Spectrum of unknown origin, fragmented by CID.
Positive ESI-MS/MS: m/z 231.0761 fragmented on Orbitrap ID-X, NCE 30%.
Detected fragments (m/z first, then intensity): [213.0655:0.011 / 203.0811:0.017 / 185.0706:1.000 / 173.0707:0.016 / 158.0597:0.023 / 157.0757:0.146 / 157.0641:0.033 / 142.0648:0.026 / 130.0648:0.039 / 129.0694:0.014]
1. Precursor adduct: [M+H]+
2. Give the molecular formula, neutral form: C12H10N2O3
3. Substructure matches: carboxylic acid, benzene ring
4. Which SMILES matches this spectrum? c1cccc(-c2ccc(=O)n(CC(=O)O)n2)c1
